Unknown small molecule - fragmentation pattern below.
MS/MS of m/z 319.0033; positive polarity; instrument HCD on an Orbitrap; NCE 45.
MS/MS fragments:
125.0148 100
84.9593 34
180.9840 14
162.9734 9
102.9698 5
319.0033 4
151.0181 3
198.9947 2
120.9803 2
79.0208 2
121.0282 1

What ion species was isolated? [M+H]+
Identify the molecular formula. C11H6ClF3N4S
Please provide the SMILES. FC(F)(F)c1nnc2sc(Cc3ccccc3Cl)nn12
